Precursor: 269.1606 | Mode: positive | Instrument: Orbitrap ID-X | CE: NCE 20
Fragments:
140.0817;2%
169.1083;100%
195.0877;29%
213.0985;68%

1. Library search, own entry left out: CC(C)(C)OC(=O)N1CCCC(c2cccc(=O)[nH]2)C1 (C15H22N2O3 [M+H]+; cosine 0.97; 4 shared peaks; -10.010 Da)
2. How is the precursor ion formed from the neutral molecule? [M+H]+
3. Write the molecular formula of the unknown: C12H20N4O3
4. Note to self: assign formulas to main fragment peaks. 213.0985 C8H13N4O3+; 195.0877 C8H11N4O2+; 169.1083 C7H13N4O+
5. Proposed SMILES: CC(C)(C)OC(=O)N1CCCC(c2n[nH]c(=O)[nH]2)C1
